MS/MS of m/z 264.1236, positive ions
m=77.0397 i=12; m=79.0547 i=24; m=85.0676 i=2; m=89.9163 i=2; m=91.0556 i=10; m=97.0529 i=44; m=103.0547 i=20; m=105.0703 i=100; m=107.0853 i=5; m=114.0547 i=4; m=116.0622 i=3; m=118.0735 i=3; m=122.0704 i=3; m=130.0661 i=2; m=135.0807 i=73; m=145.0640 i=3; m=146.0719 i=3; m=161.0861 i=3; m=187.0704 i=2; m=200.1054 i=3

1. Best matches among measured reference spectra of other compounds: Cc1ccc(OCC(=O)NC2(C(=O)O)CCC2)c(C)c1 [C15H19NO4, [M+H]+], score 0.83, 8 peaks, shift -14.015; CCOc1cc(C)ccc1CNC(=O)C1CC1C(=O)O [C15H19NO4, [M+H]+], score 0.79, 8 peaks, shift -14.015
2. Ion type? [M+H]+
3. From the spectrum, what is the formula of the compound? C14H17NO4
4. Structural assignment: Cc1ccc(C)c(OCC(=O)NC2(C(=O)O)CC2)c1
5. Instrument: Bruker timsTOF Pro 2
6. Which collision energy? 40 eV
7. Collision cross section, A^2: 161.3
